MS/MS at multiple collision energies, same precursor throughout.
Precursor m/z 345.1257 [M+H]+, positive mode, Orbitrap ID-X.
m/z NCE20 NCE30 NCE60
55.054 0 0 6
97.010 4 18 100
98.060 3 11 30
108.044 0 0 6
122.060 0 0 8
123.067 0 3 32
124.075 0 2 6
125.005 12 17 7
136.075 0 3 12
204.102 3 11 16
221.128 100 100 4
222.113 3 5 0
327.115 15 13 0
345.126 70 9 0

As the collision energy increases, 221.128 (C12H17N2O2+) gives way to 97.010 (C5H5S+) as the dominant ion.
{"fragments": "327.115 C18H19N2O2S+; 221.128 C12H17N2O2+; 204.102 C12H14NO2+; 136.075 C8H10NO+; 125.005 C6H5OS+; 123.067 C7H9NO+; 98.060 C5H8NO+; 97.010 C5H5S+", "formula": "C18H20N2O3S", "smiles": "COc1ccc(N2CC(CNC(=O)Cc3cccs3)CC2=O)cc1"}
